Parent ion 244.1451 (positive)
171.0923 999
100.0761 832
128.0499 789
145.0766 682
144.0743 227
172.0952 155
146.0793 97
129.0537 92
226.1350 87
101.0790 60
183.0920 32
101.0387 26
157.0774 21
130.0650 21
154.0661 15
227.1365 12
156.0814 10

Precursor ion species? [M+H]+
Monoisotopic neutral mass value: 243.1372
Which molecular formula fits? C14H17N3O
Give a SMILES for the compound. CCC(=O)NCCNc1ccc2ccccc2n1
Instrument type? Bruker timsTOF Pro 2
Energy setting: 40 eV
Collision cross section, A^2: 154.7
